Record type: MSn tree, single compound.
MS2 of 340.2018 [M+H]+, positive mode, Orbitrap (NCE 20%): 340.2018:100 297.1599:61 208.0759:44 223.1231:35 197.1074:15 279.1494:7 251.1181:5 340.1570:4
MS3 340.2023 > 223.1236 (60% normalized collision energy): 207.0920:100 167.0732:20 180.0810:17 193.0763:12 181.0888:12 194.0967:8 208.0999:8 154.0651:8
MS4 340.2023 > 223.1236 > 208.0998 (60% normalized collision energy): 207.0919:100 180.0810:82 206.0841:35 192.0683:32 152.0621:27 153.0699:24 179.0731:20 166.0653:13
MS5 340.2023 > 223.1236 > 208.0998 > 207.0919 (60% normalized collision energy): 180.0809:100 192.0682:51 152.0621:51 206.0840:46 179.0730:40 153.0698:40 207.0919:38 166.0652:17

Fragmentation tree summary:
C20H26N3O2+ -(C5H11NO2)-> C15H15N2+ -(CH3)-> C14H12N2+ -(H)-> C14H11N2+
Q: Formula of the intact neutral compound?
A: C20H25N3O2
Q: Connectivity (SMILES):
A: CCC(CO)NC(=O)C1C=C2c3cccc4[nH]cc(c34)CC2N(C)C1
Q: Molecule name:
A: methylergonovine
